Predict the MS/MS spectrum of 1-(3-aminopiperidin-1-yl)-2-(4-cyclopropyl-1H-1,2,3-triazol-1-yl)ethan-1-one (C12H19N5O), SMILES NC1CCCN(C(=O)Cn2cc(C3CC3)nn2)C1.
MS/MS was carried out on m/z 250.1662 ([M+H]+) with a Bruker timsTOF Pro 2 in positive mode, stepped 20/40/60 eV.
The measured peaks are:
S [>30%] | 84.081; 94.066
M [5-30%] | 122.061; 250.167; 205.134; 222.161; 82.066; 139.088; 141.103; 96.081; 99.092; 194.130; 177.140; 101.108
W [<5%] | 150.067; 111.092
Collision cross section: 160.5
